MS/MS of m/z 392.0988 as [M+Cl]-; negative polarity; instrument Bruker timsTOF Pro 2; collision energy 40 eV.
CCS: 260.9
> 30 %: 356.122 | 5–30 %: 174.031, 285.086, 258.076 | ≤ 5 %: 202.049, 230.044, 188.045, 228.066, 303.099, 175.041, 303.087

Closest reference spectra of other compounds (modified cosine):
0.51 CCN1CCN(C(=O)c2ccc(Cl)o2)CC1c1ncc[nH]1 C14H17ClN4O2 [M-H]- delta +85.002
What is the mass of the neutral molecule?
357.1300
Possible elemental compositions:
C13H23Cl2F2N5 (-1.3 ppm), C16H18F3N3O3 (-1.8 ppm), C13H28ClN3O2S2 (-4.9 ppm), C13H19F4N3O4 (-5.0 ppm), C9H21F2N9S2 (-9.9 ppm); 78 CHNOPSFCl formulas within 10 ppm
So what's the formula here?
C16H18F3N3O3
Fragment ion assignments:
356.122 C16H17F3N3O3-; 258.076 C12H11F3NO2-; 202.049 C9H7F3NO-
Inferred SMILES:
CCc1nnc(C2CN(Cc3cc(O)cc(C(F)(F)F)c3)CCO2)o1
